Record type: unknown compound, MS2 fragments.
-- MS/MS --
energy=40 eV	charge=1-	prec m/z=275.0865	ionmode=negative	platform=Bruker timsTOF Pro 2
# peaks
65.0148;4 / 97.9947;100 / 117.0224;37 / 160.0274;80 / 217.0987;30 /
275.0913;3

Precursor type [M-H]-; M(neutral) = 275.0865 + 1.0073 = 276.0938 Da.
Mass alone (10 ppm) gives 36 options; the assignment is C14H16N2O2S, error +1.9 ppm, RDBE 8.
Fragment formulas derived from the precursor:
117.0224 C7H3NO-, loss of C7H12NOS
97.9947 C3H2N2S-, loss of C11H13O2
Portions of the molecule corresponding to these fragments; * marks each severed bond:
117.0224 *NC(=O)c1ccc(*)cc1
97.9947 *Nc1nccs1
Everything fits CC(C)COc1ccc(C(=O)Nc2nccs2)cc1, a C14H16N2O2S molecule.
